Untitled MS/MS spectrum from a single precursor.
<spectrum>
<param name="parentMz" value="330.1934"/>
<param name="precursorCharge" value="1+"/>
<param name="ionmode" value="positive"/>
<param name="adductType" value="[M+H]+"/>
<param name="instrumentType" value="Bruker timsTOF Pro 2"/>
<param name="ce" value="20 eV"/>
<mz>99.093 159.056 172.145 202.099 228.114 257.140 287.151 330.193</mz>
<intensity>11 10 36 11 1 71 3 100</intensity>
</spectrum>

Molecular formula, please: C17H23N5O2. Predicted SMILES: CCNC(=O)CN1CCN(C(=O)c2n[nH]c3ccc(C)cc23)CC1. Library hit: N-ethyl-2-[4-(5-methyl-1H-indazole-3-carbonyl)piperazin-1-yl]acetamide.
